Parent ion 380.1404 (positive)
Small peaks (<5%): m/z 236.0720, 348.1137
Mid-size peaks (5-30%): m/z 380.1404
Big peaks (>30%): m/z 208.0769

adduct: [M+H]+
formula: C21H18FN3O3
smiles: COC(=O)N1CCc2ccc(F)cc2C1C(=O)Nc1cccc2cccnc12
instrument: Orbitrap ID-X
collision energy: NCE 20%
